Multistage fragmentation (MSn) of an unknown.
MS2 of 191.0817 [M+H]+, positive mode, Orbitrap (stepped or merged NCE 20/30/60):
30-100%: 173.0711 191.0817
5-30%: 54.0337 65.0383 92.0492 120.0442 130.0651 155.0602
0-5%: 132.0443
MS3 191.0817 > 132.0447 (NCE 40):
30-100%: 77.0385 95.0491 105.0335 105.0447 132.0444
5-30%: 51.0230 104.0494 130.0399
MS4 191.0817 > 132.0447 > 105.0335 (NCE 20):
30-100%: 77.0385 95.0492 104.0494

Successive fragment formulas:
C10H11N2O2+ -(C2H5NO)-> C8H6NO+ -(CHN)-> C7H5O+
Which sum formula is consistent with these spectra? C10H10N2O2. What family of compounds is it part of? Diazanaphthalenes / Benzodiazines. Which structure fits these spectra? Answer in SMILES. CC(O)c1nc(=O)c2ccccc2[nH]1. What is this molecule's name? Chrysogine.
